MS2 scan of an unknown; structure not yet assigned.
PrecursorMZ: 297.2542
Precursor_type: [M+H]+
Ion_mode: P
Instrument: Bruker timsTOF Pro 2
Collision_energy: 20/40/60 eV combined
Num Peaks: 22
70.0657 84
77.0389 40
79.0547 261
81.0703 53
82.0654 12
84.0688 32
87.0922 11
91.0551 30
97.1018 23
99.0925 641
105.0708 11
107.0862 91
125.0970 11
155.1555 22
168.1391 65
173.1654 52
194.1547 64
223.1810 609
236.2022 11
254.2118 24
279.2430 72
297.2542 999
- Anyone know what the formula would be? C17H32N2O2
- Report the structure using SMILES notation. CC(C)(O)CCN1CCN(C(=O)CCC2CCCC2)CC1
- Compound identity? 3-cyclopentyl-1-[4-(3-hydroxy-3-methylbutyl)piperazin-1-yl]propan-1-one
